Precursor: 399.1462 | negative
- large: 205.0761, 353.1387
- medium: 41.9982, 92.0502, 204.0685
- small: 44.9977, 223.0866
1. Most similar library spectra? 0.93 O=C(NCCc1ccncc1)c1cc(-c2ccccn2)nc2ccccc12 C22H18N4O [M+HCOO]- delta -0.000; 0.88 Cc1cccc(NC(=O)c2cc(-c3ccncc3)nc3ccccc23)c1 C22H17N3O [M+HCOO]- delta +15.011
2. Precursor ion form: [M+HCOO]-
3. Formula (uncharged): C22H18N4O
4. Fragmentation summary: 205.0761 C14H9N2-; 92.0502 C6H6N-; 41.9982 CNO-
5. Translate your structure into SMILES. O=C(NCCc1ccncc1)c1cc(-c2ccncc2)nc2ccccc12
6. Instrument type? Orbitrap ID-X, MSn scans merged into one pseudo-MS2
7. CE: merged NCE 15/20/40/60
